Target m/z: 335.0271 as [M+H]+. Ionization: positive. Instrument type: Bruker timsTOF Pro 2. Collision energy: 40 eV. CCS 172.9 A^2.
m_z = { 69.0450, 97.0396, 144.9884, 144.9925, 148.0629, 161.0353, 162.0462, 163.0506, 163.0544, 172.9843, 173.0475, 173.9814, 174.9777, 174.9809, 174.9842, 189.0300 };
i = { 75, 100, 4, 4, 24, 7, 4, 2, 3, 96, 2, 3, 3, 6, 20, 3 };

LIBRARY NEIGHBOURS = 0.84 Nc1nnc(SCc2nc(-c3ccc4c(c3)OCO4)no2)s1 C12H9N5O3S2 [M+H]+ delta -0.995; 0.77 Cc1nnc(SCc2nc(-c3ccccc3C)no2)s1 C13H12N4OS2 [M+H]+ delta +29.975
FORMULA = C13H10N4O3S2
SMILES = O1COc2cc(-c3noc(CSc4nnc(C)s4)n3)ccc21
